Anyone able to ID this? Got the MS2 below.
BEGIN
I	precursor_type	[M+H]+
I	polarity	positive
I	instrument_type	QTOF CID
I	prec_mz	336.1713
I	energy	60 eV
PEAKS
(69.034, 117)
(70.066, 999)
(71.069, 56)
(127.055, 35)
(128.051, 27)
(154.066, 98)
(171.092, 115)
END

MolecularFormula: C20H21N3O2
Q: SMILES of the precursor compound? O=C(Nc1ccc(-c2ccccc2)cn1)C1CCCN1C(=O)C1CC1
